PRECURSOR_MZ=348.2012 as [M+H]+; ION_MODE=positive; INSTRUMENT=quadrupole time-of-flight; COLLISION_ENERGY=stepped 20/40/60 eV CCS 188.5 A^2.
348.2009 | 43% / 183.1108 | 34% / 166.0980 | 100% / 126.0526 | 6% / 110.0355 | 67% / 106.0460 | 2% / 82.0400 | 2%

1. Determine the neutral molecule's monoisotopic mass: 347.1933
2. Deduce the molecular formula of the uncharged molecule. C15H24F3N5O
3. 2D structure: CC(C)Cn1cc(NC(=O)N2CCN(CC(F)(F)F)C(C)C2)cn1
